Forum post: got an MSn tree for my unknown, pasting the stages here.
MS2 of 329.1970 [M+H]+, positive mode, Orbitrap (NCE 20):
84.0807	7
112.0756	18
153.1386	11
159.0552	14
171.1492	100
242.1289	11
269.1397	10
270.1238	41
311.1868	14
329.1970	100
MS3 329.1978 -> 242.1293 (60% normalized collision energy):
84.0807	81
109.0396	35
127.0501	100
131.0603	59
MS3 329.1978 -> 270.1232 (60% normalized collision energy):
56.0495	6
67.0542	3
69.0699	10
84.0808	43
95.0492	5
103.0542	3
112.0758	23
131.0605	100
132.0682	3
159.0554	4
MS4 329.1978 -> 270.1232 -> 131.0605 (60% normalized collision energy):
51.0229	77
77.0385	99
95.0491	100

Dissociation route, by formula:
C18H25N4O2+ -(C4H9NO)-> C14H16N3O+
C18H25N4O2+ -(C3H9N)-> C15H16N3O2+ -(C7H9NO2)-> C8H7N2+
Formula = C18H24N4O2
Name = 1-[2-(1H-indazol-6-yl)acetyl]-N-propylpiperidine-3-carboxamide
Smiles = CCCNC(=O)C1CCCN(C(=O)Cc2ccc3cn[nH]c3c2)C1
